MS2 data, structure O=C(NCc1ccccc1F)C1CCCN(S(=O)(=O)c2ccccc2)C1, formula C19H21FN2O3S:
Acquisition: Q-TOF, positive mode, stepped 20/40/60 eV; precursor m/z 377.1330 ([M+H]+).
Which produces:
high: m/z 377.133 [C19H22FN2O3S+],224.075 [C11H14NO2S+],170.028,141.001 [C6H5O2S+],109.045 [C7H6F+],77.039 [C6H5+]
mid: m/z 267.080 [C12H15N2O3S+],252.070 [C12H14NO3S+],226.072,126.072 [C7H9FN+],83.073 [C5H9N+],82.065 [C5H8N+]
low: m/z 142.997,98.060 [C5H8NO+],84.081 [C5H10N+],83.029
Ion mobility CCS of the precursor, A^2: 184.0
